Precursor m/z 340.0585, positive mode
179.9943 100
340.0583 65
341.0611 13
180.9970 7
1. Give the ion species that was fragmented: [M+H]+
2. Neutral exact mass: 339.0500
3. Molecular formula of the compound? C17H13N3OS2
4. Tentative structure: Cc1ccc2ncn(Cc3csc(-c4ccsc4)n3)c(=O)c2c1
5. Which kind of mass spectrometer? Bruker timsTOF Pro 2
6. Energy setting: 20 eV
